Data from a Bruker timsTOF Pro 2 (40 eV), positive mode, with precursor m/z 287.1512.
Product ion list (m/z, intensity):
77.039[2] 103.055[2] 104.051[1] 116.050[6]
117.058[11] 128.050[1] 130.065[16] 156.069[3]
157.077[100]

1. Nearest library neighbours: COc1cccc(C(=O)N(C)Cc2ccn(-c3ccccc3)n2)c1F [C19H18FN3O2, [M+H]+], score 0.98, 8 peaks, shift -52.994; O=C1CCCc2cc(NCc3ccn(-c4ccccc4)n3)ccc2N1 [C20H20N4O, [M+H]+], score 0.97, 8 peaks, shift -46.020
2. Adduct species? [M+H]+
3. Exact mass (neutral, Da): 286.1430
4. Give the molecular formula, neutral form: C15H18N4O2
5. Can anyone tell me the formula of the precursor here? C15H19N4O2+
6. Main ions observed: 157.077 C10H9N2+
7. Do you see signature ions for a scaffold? 77.039 = phenyl
8. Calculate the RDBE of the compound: 9
9. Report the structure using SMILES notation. NC(=O)C1CN(Cc2ccn(-c3ccccc3)n2)CCO1
